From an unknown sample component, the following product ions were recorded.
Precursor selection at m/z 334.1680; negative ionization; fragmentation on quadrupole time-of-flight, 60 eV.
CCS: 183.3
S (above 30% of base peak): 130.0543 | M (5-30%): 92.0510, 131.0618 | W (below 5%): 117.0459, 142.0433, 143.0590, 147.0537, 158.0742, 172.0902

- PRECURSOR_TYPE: [M-H]-
- Provide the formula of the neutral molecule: C19H21N5O
- Predicted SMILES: Cc1cncc(C(=O)N2CCN(Cc3nc4ccccc4[nH]3)CC2)c1
